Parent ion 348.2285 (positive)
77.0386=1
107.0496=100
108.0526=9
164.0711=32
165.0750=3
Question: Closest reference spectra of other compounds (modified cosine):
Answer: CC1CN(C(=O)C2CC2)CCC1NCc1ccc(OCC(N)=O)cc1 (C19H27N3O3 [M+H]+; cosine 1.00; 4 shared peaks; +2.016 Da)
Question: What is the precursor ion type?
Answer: [M+H]+
Question: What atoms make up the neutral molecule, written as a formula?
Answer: C19H29N3O3
Question: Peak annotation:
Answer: 164.0711 C9H10NO2+, 107.0496 C7H7O+
Question: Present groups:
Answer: amide; secondary amine; benzene ring; piperidine
Question: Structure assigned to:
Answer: 2-[4-({[3-methyl-1-(2-methylpropanoyl)piperidin-4-yl]amino}methyl)phenoxy]acetamide
Question: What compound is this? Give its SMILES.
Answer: CC(C)C(=O)N1CCC(NCc2ccc(OCC(N)=O)cc2)C(C)C1
Question: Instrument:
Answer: Bruker timsTOF Pro 2
Question: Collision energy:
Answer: 40 eV
Question: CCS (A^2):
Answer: 186.2
